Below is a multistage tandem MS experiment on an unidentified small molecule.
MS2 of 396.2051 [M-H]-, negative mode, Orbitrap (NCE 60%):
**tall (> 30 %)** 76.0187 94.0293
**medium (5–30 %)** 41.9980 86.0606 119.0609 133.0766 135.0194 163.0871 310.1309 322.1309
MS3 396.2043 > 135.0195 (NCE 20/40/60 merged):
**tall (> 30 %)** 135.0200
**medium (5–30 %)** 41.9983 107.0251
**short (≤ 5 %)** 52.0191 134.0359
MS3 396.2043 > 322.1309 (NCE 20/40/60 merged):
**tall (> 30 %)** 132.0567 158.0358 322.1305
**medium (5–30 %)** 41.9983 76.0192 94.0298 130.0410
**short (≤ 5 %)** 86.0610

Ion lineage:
C21H26N5O3- -(C4H10O)-> C17H16N5O2-
- what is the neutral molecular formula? C21H27N5O3
- Candidate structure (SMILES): CC1CN(c2ccc(NC(=O)c3ccc(N4CCOCC4)nc3)cn2)CC(C)O1
